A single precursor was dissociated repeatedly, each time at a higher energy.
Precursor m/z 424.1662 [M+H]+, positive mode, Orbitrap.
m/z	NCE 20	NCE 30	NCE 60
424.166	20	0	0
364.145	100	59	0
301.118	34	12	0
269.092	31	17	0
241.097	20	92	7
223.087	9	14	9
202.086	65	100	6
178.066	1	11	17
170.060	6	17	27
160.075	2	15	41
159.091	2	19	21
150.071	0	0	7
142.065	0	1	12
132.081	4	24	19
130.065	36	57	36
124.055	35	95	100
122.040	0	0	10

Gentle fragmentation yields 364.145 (C21H19FN3O2+) as the main ion, while stronger fragmentation makes 124.055 (C7H7FN+) the main ion.
formula	C23H22FN3O4
class	Organic acids and derivatives > Peptidomimetics > Hybrid peptides
smiles	COC(=O)C(Cc1c[nH]c2ccccc12)NC(=O)C1CC(=O)N(c2ccccc2F)C1
name	EiM08-09419
